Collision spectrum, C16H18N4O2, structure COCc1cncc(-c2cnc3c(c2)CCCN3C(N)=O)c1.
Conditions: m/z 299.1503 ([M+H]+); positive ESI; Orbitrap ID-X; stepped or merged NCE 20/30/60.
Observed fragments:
strong (>30%): 225.1266 256.1449 [C15H18N3O+] 282.1245 [C16H16N3O2+] 299.1514 [C16H19N4O2+]
medium (5-30%): 45.0334 [C2H5O+] 208.1000 [C14H12N2+] 223.1111 226.1345 [C14H16N3+] 251.1060 [C15H13N3O+] 254.0930 [C14H12N3O2+] 254.1289 [C15H16N3O+]
weak (<5%): 196.0873 [C12H10N3+] 207.0921 [C14H11N2+] 213.1027 [C13H13N2O+] 222.1033 [C14H12N3+] 223.0745 224.1188 [C14H14N3+] 239.1184 [C15H15N2O+] 240.1138 [C14H14N3O+]
